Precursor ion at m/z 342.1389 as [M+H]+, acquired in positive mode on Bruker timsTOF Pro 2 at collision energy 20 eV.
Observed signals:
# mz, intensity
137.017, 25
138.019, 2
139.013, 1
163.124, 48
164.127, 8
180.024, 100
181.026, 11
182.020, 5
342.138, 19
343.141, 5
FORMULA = C17H19N5OS
SMILES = c1csc2nc(CNC(=O)N3CCC(c4ccncc4)CC3)cn12
